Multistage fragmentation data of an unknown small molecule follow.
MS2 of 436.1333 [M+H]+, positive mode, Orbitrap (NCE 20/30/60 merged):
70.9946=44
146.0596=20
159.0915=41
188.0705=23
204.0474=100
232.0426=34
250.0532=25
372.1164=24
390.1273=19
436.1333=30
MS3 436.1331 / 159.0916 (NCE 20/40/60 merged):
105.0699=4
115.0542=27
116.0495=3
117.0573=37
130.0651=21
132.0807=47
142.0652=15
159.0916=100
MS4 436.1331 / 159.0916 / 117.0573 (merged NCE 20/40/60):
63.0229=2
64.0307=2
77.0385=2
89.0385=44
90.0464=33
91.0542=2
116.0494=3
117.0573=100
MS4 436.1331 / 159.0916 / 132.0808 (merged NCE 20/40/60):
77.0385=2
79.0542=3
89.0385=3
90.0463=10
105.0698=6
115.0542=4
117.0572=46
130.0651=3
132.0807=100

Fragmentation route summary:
C23H22N3O4S+, minus C13H11NO4S gives C10H11N2+, minus C2H4N gives C8H7N+
C23H22N3O4S+, minus C13H11NO4S gives C10H11N2+, minus CHN gives C9H10N+
Top-ranked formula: C23H21N3O4S. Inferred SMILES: c1(OC)cccc(-c2nc(CC(=O)NC(Cc3c[nH]c4ccccc34)C(=O)O)cs2)c1.
